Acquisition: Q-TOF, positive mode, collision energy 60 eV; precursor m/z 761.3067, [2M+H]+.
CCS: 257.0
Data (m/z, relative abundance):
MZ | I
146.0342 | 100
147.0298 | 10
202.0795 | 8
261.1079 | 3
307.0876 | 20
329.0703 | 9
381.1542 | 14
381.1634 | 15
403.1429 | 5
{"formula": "C20H20N4O4", "fragments": "146.0342 C7H4N3O+", "name": "N-{[4-(1,3-dioxaindan-5-yl)oxan-4-yl]methyl}pyrazolo[1,5-a]pyrimidine-3-carboxamide", "smiles": "O=C(NCC1(c2ccc3c(c2)OCO3)CCOCC1)c1cnn2cccnc12"}
